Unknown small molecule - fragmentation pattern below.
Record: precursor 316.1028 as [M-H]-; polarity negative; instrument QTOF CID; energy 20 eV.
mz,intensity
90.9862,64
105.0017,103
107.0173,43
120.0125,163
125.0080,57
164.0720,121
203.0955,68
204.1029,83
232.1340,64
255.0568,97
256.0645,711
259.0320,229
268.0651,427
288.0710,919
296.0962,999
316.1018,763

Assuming [M-H]-, subtracting the adduct gives 316.1028 + 1.0073 = 317.1101 Da for the neutral.
46 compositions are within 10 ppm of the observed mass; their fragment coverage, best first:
C14H20FNO4S +1.2 ppm, 100%
C7H15ClF3N9 +3.1 ppm, 88%
C17H17ClFN3 +1.8 ppm, 87%
C9H21ClFN5O2S +3.9 ppm, 87%
Second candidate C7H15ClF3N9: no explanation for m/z 105.0017. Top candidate C14H20FNO4S: C3H5O2S-.
Taking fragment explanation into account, C14H20FNO4S ranks highest (+1.2 ppm; RDBE 5).
Key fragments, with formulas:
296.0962 C14H18NO4S-, loss of hydrogen fluoride (FH)
288.0710 C12H15FNO4S-, loss of ethylene (C2H4)
268.0651 C12H14NO4S-, loss of C2H5F
259.0320 C10H10FNO4S-, loss of C4H9
256.0645 C11H14NO4S-, loss of C3H5F
164.0720 C9H10NO2-, loss of C5H9FO2S
120.0125 C3H6NO2S-, loss of C11H13FO2
Verdict: N-(6-ethoxy-3,4-dihydro-2H-1-benzopyran-4-yl)-3-fluoropropane-1-sulfonamide, formula C14H20FNO4S, SMILES CCOc1ccc2c(c1)C(NS(=O)(=O)CCCF)CCO2.
